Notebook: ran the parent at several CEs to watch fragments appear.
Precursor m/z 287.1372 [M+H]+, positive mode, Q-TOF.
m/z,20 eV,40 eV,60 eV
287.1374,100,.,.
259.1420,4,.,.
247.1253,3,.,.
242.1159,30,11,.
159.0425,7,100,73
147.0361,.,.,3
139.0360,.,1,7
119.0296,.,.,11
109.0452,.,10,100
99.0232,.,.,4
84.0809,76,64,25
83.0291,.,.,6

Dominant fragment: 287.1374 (C14H18F3N2O+) at low energy, 109.0452 (C7H6F+) at high energy.
1. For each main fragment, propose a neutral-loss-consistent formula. 242.1159 C13H15F3N+; 159.0425 C8H6F3+; 119.0296 C8H4F+; 109.0452 C7H6F+; 84.0809 C5H10N+
2. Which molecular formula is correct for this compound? C14H17F3N2O
3. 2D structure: O=C1NCCCCC1NCc1ccccc1C(F)(F)F
